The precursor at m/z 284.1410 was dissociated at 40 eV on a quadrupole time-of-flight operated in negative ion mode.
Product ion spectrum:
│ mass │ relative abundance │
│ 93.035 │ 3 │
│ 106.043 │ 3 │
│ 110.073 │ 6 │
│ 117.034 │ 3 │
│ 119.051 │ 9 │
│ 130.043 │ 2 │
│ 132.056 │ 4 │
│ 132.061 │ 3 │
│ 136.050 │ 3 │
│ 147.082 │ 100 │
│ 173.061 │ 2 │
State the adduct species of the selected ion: [M-H]-. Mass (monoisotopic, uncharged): 285.1477. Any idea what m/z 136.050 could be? C6H6N3O-. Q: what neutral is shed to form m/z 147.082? C6H7N3O. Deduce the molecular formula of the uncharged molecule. C16H19N3O2. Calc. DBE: 9. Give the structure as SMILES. Cc1n[nH]c(C)c1NC(=O)CC1CCOc2ccccc21.
